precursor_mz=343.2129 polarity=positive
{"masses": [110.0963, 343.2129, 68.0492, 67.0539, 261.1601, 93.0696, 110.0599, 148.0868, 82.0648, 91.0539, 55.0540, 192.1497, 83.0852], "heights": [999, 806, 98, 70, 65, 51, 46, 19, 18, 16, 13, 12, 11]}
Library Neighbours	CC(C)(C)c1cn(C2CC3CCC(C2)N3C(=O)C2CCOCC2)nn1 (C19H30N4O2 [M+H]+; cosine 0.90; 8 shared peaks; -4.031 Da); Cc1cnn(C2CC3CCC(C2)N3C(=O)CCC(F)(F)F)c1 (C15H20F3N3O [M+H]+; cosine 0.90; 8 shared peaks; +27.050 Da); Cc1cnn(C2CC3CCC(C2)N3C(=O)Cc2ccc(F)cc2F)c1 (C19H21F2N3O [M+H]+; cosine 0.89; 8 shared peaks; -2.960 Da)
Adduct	[M+H]+
Formula	C19H26N4O2
Fragments	261.1601 C15H21N2O2+; 110.0963 C7H12N+; 110.0599 C6H8NO+; 93.0696 C7H9+; 68.0492 C4H6N+; 67.0539 C5H7+
Groups	amide; piperidine; pyrrolidine; pyrazole
Smiles	Cc1cnn(C2CC3CCC(C2)N3C(=O)CCc2c(C)noc2C)c1
Instrument	Orbitrap ID-X
Collision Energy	stepped or merged NCE 20/45/60
